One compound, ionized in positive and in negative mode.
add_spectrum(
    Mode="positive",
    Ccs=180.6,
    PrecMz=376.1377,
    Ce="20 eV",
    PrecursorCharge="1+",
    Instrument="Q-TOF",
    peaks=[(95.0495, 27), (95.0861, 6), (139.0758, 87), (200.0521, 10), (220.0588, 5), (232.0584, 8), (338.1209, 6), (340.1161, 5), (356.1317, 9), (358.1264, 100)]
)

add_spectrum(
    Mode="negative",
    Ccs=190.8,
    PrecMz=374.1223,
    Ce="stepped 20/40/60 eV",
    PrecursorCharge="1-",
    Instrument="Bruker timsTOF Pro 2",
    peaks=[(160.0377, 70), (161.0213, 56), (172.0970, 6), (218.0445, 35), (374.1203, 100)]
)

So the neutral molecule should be 375.1304 from 376.1377 as [M+H]+; 375.1296 from 374.1223 as [M-H]-.
{"formula": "C17H20F3NO5", "fragments": "from the [M-H]- precursor, 218.0445 C9H7F3NO2-, 172.0970 C8H14NO3-", "smiles": "O=C(COc1ccccc1C(F)(F)F)NCC(C(=O)O)C1CCOCC1"}
